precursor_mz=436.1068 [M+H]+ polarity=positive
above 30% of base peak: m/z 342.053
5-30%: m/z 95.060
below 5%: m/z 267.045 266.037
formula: C23H18ClN3O4
fragments: 342.053 C18H13ClNO4+; 266.037 C16H9ClNO+; 95.060 C5H7N2+
groups: carboxylic acid; phenol; benzene ring; pyridine; aryl chloride
smiles: O=C(O)COc1ccccc1C(Nc1ccccn1)c1cc(Cl)c2cccnc2c1O
name: Mcl1-IN-1
instrument: Orbitrap ID-X
collision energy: 15% (normalized)
